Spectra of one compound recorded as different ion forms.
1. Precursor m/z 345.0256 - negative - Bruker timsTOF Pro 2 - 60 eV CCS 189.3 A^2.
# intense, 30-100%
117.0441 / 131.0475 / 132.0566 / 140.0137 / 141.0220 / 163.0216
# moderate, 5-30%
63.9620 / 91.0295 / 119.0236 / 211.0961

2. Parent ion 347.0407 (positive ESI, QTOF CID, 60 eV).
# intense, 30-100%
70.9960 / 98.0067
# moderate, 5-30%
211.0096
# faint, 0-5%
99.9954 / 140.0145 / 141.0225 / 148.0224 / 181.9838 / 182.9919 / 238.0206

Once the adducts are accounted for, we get 346.0329 from 345.0256 as [M-H]-, 346.0334 from 347.0407 as [M+H]+.
FORMULA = C12H15ClN4O2S2
FRAGMENTS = from the [M-H]- precursor, 141.0220 C6H6ClN2-; 117.0441 C7H5N2-; 91.0295 C5H3N2-; 63.9620 O2S-
SMILES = CCNc1ncc(S(=O)(=O)N(C)Cc2cscn2)cc1Cl
